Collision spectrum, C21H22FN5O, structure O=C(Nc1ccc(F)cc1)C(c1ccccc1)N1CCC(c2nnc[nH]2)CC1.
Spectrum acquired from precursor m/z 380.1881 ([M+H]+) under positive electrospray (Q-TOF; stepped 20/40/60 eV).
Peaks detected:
picco 241.145 int. 100 [C14H17N4+] / picco 380.189 int. 86 [C21H23FN5O+] / picco 200.087 int. 32 [C13H11FN+] / picco 150.035 int. 29 [C8H5FNO+] / picco 122.040 int. 21 [C7H5FN+] / picco 153.114 int. 17 [C7H13N4+] / picco 91.055 int. 14 [C7H7+] / picco 95.030 int. 8 [C6H4F+] / picco 136.087 int. 8 [C7H10N3+] / picco 151.098 int. 6 [C7H11N4+]
CCS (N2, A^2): 195.5
